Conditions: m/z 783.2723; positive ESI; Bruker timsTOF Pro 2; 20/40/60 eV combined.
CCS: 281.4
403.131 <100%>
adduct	[2M+Na]+
formula	C18H22ClFN4O2
